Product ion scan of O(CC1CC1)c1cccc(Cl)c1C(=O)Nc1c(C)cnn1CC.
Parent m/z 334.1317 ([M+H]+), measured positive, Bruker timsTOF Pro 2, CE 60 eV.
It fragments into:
MAJOR, >30%	154.9903,99.0004
MODERATE, 5-30%	126.1033,125.0160,124.0515,98.0722,97.0643,96.0566
